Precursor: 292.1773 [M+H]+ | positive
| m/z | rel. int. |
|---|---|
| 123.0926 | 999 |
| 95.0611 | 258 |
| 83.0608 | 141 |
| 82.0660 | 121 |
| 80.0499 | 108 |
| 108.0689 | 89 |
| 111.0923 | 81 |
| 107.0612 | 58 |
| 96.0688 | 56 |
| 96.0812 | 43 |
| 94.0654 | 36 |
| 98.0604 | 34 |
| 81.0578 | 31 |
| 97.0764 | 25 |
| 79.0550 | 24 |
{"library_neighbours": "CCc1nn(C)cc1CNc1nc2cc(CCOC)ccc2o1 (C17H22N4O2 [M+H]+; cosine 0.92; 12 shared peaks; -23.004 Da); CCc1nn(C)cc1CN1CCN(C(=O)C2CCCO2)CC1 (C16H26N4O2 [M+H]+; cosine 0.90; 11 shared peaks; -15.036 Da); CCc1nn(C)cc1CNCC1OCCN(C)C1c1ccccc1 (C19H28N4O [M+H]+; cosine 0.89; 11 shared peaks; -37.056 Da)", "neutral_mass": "291.1695", "formula": "C14H21N5O2", "smiles": "CCc1nn(C)cc1CN1CCOCC1c1nc(C)no1", "instrument": "Bruker timsTOF Pro 2", "collision_energy": "60 eV", "ccs": "164.3"}
